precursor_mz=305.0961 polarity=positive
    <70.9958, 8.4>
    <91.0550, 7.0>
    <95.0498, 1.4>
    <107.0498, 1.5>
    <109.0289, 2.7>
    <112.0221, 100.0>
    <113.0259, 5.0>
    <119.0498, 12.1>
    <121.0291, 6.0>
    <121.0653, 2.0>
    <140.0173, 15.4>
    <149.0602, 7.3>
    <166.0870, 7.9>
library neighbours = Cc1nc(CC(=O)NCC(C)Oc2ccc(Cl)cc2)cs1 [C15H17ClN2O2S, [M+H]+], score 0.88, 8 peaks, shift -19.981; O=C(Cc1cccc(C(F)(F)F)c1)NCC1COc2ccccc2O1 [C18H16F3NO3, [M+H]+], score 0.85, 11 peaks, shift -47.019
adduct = [M+H]+
candidate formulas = C13H10F2N6O (+1.3 ppm), C15H16N2O3S (+2.2 ppm), C15H16F4S (-6.8 ppm); 59 CHNOPSFCl formulas within 10 ppm
formula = C15H16N2O3S
fragments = 140.0173 C6H6NOS+, 119.0498 C8H7O+, 112.0221 C5H6NS+
smiles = Cc1nc(CC(=O)NCC2COc3ccccc3O2)cs1
instrument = Bruker timsTOF Pro 2
collision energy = 40 eV
ccs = 163.8
